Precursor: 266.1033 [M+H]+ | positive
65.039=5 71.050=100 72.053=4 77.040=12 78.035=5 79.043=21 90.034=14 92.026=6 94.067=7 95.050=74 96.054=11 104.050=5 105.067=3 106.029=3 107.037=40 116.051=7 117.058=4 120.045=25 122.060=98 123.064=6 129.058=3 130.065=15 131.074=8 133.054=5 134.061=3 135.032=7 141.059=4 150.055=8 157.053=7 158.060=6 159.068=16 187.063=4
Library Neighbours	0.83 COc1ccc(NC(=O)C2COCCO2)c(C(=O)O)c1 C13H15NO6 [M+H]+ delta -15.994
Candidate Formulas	C13H15NO5 (+3.8 ppm), C12H16N3O2P (-7.5 ppm), C8H15F4NO4 (+8.7 ppm); 19 CHNOPSFCl formulas within 10 ppm
Formula	C13H15NO5
Precursor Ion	C13H16NO5+
Rdbe	7
Groups	carboxylic acid; amide; methoxy; benzene ring
Smiles	O1CCCC1C(=O)Nc1ccc(OC)cc1C(=O)O
Name	5-methoxy-2-[(2S)-oxolane-2-amido]benzoic acid
Instrument	Bruker timsTOF Pro 2
Collision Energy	60 eV
Ccs	156.8
